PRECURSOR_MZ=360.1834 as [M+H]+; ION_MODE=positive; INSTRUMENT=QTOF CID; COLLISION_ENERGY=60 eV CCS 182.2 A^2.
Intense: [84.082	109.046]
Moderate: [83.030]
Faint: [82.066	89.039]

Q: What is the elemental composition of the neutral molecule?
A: C18H22FN5O2
Q: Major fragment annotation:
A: 109.046 C7H6F+, 84.082 C5H10N+
Q: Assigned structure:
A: c1cccc(Cn2nnc(NC(=O)C3(C)CCN(C(C)=O)C3)c2C)c1F
